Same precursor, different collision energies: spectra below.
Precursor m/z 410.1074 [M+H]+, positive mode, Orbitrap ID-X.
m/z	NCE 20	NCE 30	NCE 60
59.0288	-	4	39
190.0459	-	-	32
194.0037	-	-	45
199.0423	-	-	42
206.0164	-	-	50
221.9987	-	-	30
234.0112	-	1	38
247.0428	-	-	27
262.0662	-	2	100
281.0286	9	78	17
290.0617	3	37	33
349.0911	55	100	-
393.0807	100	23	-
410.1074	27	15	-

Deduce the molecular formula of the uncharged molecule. C19H18ClF2N3O3. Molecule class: Organoheterocyclic compounds > Quinolines and derivatives > Quinoline carboxylic acids. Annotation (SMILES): NC1CN(c2c(F)cc3c(=O)c(C(=O)O)cn(C4CC4F)c3c2Cl)CC12CC2. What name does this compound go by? Sitafloxacin.
